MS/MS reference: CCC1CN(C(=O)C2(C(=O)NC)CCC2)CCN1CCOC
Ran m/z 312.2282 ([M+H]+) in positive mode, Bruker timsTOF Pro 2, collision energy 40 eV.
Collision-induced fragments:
s 30-100%: 112.076 [C6H10NO+] / 170.142 [C9H18N2O+] / 237.160 [C13H21N2O2+] / 241.155 [C12H21N2O3+]
m 5-30%: 84.081 [C5H10N+] / 102.091 [C5H12NO+] / 109.076 [C6H9N2+] / 124.076 [C7H10NO+] / 125.108 [C7H13N2+] / 152.108 [C9H14NO+] / 165.104 [C9H13N2O+] / 167.118 [C9H15N2O+] / 173.166 [C9H21N2O+] / 183.113 [C9H15N2O2+] / 199.145 [C10H19N2O2+] / 209.129 [C11H17N2O2+] / 213.123 [C10H17N2O3+] / 222.136 [C12H18N2O2+] / 235.144 [C13H19N2O2+]
Ion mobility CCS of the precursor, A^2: 170.8
